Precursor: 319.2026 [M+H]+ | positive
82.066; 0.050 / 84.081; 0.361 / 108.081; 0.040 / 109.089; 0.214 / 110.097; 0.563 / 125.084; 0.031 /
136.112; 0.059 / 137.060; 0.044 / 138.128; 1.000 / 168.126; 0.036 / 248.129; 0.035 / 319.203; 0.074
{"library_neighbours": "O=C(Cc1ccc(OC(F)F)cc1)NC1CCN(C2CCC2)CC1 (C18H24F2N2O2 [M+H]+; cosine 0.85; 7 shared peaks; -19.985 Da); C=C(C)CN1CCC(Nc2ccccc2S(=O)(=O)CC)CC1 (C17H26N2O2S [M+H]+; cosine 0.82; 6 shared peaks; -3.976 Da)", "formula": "C18H26N2O3", "precursor_ion": "C18H27N2O3+", "groups": "amide; alcohol; tertiary amine; benzene ring; piperidine", "smiles": "O=C(COc1ccc(CO)cc1)NC1CCN(C2CCC2)CC1", "name": "N-(1-cyclobutylpiperidin-4-yl)-2-[4-(hydroxymethyl)phenoxy]acetamide", "instrument": "Bruker timsTOF Pro 2", "collision_energy": "40 eV", "ccs": "181.8"}
